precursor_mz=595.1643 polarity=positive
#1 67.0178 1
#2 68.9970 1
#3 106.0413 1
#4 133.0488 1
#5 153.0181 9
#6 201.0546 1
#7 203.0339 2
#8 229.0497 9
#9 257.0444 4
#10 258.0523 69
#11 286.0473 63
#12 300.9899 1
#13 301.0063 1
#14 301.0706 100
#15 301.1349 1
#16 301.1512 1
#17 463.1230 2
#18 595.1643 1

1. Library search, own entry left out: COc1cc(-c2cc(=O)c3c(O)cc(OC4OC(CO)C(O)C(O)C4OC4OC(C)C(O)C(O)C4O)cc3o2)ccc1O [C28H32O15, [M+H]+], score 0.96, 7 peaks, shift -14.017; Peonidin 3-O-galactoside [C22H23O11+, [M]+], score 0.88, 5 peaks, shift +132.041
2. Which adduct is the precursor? [M+H]+
3. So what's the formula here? C27H30O15
4. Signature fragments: 153.0181 = flavonoid A-ring RDA ion (1,3A+)
5. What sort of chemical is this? Flavonoids
6. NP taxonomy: Shikimates and Phenylpropanoids / Flavonoids
7. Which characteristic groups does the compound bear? phenol, alcohol, methoxy, glycoside, benzene ring
8. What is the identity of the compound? 3'-Methoxyapiin
9. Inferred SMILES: COc1cc(-c2cc(=O)c3c(O)cc(OC4OC(CO)C(O)C(O)C4OC4OCC(O)(CO)C4O)cc3o2)ccc1O
10. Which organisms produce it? Apium graveolens
11. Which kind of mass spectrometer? Orbitrap ID-X, MSn scans merged into one pseudo-MS2
12. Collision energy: merged NCE 20/30/40/60
